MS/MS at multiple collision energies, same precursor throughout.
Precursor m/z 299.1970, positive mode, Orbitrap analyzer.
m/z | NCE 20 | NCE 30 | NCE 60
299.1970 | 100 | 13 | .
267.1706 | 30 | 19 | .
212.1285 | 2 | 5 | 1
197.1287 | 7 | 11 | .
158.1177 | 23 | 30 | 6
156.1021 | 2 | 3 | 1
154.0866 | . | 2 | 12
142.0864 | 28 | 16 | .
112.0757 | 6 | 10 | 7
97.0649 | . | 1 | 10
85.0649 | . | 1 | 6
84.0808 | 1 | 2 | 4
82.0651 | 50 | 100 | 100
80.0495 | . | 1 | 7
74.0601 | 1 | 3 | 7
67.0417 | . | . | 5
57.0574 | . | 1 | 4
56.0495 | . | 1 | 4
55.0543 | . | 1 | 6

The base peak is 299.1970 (C15H27N2O4+) when the collision energy is low and 82.0651 (C5H8N+) when it is high.
Which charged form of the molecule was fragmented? [M+H]+
Predicted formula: C15H26N2O4
Identify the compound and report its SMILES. C1(C2CN(C(=O)C3CCN(OC)CC3)CCO2)CCCO1
